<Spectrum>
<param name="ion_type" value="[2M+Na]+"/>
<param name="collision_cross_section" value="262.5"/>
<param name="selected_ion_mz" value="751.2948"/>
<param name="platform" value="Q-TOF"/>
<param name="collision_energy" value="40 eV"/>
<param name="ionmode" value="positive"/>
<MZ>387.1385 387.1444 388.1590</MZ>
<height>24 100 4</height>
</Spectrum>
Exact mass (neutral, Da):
364.1535
Formula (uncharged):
C20H20N4O3
Predicted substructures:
lactam, urea, benzene ring, indole
Name:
3-ethyl-3-[(1H-indol-5-yl)methyl]-1-(3-oxo-3,4-dihydro-2H-1,4-benzoxazin-7-yl)urea
Annotation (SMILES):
CCN(Cc1ccc2[nH]ccc2c1)C(=O)Nc1ccc2c(c1)OCC(=O)N2
